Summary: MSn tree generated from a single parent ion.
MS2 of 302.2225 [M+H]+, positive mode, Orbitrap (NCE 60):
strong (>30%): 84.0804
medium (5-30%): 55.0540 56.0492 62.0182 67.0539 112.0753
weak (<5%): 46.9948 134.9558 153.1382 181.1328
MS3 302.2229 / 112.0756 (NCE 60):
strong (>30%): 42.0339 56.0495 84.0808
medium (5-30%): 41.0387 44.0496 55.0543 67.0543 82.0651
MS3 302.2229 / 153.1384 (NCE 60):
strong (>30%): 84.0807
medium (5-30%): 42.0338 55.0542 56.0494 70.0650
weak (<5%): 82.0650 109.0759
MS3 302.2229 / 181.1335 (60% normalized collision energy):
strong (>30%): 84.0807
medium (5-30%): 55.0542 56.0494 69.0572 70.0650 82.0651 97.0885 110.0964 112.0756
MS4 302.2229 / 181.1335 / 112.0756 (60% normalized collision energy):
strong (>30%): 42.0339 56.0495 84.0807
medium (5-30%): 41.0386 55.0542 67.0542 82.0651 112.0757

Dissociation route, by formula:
C18H28N3O+, minus C12H18N2 gives C6H10NO+
C18H28N3O+, minus C9H11NO gives C9H17N2+
C18H28N3O+, minus C8H11N gives C10H17N2O+, minus C4H7N gives C6H10NO+
Q: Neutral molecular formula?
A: C18H27N3O
Q: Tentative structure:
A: Cc1ccc(C)c(NC(=O)N2CCCC(N3CCCC3)C2)c1
